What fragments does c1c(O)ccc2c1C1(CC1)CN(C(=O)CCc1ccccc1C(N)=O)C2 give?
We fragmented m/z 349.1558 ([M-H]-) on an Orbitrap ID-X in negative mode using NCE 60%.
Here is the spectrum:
m/z	intensidade
41.998	0.91
130.042	0.19
131.050	0.46
132.057	0.11
133.066	0.10
143.050	0.27
144.045	0.10
145.065	1.00
147.081	0.77
157.053	0.08
158.060	0.10
159.068	0.34
172.076	0.37
174.056	0.08
174.092	0.97
